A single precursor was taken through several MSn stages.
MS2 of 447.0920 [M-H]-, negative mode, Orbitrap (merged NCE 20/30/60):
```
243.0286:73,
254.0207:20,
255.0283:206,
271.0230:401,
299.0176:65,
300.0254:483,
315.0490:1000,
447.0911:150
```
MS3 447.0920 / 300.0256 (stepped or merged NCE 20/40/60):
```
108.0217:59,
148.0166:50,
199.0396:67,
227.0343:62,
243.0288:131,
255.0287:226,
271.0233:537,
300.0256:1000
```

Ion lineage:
C21H19O11-, minus C6H11O4 gives C15H8O7-
What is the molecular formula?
C21H20O11
Which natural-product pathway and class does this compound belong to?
Shikimates and Phenylpropanoids; Flavonoids
Best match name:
Quercetin 3-methyl ether 3'-xyloside
Canonical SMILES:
COc1c(-c2ccc(O)c(OC3OCC(O)C(O)C3O)c2)oc2cc(O)cc(O)c2c1=O
In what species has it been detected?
Nymphaea alba, Dacrycarpus dacrydioides
